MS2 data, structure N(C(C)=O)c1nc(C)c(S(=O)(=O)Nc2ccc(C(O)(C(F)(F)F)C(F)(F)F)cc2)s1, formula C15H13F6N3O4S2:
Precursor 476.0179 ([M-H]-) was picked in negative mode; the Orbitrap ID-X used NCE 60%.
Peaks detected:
peak_mz;INTENSITY (%);Ion
68.9954;3;CF3-
92.0502;7;C6H6N-
111.0019;3;C4H3N2S-
113.0175;2;C4H5N2S-
138.0356;2;
187.0246;8;
188.0326;100;C8H5F3NO-
258.0353;9;
364.0058;3;
